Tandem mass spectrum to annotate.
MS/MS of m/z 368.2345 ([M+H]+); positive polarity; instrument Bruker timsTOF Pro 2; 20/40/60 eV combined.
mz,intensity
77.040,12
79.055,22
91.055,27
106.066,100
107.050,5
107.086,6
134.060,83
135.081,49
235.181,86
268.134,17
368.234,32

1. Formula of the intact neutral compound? C22H29N3O2
2. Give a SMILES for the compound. CCOc1ccccc1CN1CCN(C(=O)c2cc[nH]c2C2CC2)C(C)C1
